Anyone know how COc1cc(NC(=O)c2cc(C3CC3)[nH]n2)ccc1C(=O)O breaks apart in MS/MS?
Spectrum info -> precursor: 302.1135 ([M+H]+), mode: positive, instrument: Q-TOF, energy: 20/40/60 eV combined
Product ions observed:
77.0387; 17% | 92.0498; 2% | 107.0370; 4% | 108.0208; 2% | 135.0557; 42% | 150.0555; 29% | 151.0395; 20% | 176.0341; 3% | 284.1035; 100% | 302.1141; 3%
CCS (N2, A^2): 173.8
